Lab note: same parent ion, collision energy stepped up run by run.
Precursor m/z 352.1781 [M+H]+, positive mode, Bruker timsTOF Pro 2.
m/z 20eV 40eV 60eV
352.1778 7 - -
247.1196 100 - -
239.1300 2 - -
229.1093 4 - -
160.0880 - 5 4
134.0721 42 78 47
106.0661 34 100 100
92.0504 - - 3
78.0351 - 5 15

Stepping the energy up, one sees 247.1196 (C12H15N4O2+) lose its lead to 106.0661 (C7H8N+).
FORMULA	C19H21N5O2
SMILES	CC(=O)NC(C)C(=O)Nc1nc2ccccc2n1CCc1ccccn1
